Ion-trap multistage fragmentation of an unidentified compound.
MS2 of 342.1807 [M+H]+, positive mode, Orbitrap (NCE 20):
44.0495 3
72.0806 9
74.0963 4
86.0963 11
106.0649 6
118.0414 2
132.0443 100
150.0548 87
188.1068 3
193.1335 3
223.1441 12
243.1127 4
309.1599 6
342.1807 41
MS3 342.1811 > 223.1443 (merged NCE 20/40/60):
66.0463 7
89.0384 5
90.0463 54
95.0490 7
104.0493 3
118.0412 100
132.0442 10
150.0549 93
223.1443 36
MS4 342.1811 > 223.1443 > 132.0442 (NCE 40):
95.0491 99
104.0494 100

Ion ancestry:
C19H24N3O3+ -(C7H5NO)-> C12H19N2O2+ -(C4H13NO)-> C8H6NO+
Question: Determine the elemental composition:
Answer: C19H23N3O3
Question: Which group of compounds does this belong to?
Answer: Benzenoids > Benzene and substituted derivatives > N-phenylureas
Question: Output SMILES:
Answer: CCCCN(Cc1ccc(C(=O)NO)cc1)C(=O)Nc1ccccc1
Question: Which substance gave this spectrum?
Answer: Nexturastat A
